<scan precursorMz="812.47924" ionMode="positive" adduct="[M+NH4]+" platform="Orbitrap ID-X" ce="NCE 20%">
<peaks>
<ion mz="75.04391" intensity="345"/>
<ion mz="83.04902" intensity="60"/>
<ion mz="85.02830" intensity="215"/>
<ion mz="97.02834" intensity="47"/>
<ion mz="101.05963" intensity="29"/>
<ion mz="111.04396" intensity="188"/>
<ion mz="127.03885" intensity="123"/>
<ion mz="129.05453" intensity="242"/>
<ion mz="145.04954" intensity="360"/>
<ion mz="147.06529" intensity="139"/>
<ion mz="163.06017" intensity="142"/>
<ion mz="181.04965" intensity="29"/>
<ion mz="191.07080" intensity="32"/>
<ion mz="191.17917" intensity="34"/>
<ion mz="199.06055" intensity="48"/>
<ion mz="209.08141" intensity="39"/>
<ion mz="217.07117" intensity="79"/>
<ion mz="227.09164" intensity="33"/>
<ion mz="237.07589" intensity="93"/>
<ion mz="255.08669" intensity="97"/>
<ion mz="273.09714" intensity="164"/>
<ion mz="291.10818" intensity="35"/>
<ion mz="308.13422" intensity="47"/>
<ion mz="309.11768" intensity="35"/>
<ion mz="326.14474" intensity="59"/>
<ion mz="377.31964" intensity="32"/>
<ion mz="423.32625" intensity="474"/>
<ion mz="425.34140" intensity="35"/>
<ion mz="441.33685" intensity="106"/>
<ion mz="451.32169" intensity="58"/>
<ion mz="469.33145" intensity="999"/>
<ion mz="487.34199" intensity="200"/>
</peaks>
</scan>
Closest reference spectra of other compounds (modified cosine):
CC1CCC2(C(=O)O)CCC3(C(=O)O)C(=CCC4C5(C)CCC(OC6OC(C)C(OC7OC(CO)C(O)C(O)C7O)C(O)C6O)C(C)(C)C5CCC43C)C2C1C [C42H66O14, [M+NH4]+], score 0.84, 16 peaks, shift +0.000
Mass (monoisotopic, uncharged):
794.4453
MolecularFormula:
C42H66O14
Compound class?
Terpene glycosides
Biosynthesis-based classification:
Terpenoids > Triterpenoids > Ursane and Taraxastane triterpenoids
Structure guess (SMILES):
OC(=O)C12CCC3(C(=O)O)CCC(C)C(C)C3C1=CCC1C3(C)CCC(OC4OC(C)C(O)C(OC5OC(CO)C(O)C(O)C5O)C4O)C(C)(C)C3CCC12C
What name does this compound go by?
Quinovic acid glycoside 2
Taxonomic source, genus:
Uncaria
